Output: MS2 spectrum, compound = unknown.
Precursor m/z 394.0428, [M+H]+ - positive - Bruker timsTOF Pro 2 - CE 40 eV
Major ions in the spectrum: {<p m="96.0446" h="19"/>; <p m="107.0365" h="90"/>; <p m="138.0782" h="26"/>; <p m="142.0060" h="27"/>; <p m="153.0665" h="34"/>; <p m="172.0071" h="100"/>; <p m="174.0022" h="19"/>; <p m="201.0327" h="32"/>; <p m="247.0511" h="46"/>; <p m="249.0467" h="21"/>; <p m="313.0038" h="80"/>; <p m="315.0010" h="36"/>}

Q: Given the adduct [M+H]+, what is the neutral mass? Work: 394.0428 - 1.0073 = 393.0355 Da.
207 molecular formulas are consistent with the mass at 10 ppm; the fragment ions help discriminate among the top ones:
C18H11N5O2S2 +0.3 ppm, 100%
C14H14ClF2N3O4S -1.6 ppm, 100%
C15H12N3O8P -1.7 ppm, 100%
While C14H14ClF2N3O4S and C18H11N5O2S2 explain an equal share of the peaks, the assignment goes to C14H14ClF2N3O4S (-1.6 ppm, RDBE 8).
Peak-by-peak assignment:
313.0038 C12H10ClN2O4S+, loss of C2H5F2N
201.0327 C7H9N2O3S+, loss of C7H6ClF2NO
Candidate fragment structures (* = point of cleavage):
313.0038 *Oc1ccc(NS(=O)(=O)c2cc(C(*)=O)n(C)c2)cc1Cl
201.0327 *S(=O)(=O)c1cc(C(=O)NC)n(C)c1
We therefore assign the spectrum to CNC(=O)c1cc(S(=O)(=O)Nc2ccc(OC(F)F)c(Cl)c2)cn1C, a compound of formula C14H14ClF2N3O4S.
